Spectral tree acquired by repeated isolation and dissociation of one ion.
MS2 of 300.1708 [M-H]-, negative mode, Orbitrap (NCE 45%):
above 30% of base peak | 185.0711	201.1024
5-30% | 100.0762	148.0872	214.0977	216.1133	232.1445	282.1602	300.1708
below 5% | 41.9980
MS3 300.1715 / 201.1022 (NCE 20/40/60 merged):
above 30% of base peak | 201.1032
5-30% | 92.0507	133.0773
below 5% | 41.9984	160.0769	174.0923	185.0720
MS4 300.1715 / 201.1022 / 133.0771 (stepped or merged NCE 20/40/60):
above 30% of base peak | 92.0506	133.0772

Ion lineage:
C17H22N3O2-, minus C5H9NO gives C12H13N2O-, minus C4H4O gives C8H9N2-
Which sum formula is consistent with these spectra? C17H23N3O2. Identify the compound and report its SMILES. CCCCC(=O)NN=C(C)c1cccc(NC(=O)C2CC2)c1.
